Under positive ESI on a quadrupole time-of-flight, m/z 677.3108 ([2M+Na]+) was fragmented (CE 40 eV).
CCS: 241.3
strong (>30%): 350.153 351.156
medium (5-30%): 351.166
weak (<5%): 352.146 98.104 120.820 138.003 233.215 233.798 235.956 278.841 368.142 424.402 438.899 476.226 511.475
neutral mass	327.1617
formula	C15H25N3O3S
rdbe	5
